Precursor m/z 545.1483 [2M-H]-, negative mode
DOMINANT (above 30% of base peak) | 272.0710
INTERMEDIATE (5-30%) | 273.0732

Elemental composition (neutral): C10H15N3O4S. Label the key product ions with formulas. 272.0710 C10H14N3O4S-. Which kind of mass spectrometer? Bruker timsTOF Pro 2. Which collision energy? 20 eV. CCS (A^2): 214.7.
